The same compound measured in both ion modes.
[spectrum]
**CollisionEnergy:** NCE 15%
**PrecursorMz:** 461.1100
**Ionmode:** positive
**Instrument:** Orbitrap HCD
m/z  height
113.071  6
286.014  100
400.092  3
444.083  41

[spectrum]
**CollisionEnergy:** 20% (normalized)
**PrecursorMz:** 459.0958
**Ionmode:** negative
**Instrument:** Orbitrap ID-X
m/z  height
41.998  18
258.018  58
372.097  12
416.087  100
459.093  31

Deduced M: 460.1027 from 461.1100 as [M+H]+; 460.1031 from 459.0958 as [M-H]-.
Formula: C18H19F3N4O5S
Fragments: from the [M-H]- precursor, 41.998 CNO-
Smiles: Cc1nc(-c2ccc(OC(F)(F)F)cc2)sc1C(=O)NC(CCCNC(N)=O)C(=O)O
